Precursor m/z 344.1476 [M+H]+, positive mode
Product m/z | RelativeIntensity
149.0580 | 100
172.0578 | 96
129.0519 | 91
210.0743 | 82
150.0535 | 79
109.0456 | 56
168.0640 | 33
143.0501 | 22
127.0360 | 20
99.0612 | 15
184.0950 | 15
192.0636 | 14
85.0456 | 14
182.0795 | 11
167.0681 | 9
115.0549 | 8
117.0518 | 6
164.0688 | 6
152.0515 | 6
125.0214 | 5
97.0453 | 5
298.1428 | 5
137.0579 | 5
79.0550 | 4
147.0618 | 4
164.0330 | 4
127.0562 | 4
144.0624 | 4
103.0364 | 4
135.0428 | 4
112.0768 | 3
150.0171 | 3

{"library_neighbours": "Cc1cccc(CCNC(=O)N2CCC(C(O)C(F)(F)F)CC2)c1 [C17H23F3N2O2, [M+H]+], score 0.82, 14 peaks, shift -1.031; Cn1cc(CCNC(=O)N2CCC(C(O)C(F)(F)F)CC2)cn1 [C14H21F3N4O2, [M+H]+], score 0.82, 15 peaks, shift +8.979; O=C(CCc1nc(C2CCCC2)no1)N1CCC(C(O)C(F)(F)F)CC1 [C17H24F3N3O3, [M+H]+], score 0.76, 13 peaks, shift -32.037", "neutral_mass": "343.1395", "candidate_formulas": "C13H22N5O4P (-1.8 ppm), C17H20F3NO3 (+2.3 ppm), C9H19F2N7O5 (-3.6 ppm), C20H25NS2 (-7.3 ppm); 54 CHNOPSFCl formulas within 10 ppm", "formula": "C17H20F3NO3", "fragments": "210.0743 C8H11F3NO2+, 184.0950 C7H13F3NO+, 168.0640 C6H9F3NO+, 150.0535 C6H7F3N+, 149.0580 C7H8F3+, 129.0519 C4H8F3O+, 127.0360 C4H6F3O+, 109.0456 C4H7F2O+", "name": "2-[4-(2,2,2-trifluoro-1-hydroxyethyl)piperidine-1-carbonyl]-2,3-dihydro-1H-inden-2-ol", "smiles": "O=C(N1CCC(C(O)C(F)(F)F)CC1)C1(O)Cc2ccccc2C1", "instrument": "Bruker timsTOF Pro 2", "collision_energy": "40 eV"}
